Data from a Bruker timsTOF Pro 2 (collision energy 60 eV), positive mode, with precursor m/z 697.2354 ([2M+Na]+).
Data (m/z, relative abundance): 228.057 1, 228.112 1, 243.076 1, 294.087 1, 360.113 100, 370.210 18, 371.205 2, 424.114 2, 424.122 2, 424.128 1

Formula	C19H16FN3O2
Name	1-(4-fluorophenyl)-N-(2-hydroxy-2,3-dihydro-1H-inden-1-yl)-1H-pyrazole-3-carboxamide
Smiles	O=C(NC1c2ccccc2CC1O)c1ccn(-c2ccc(F)cc2)n1
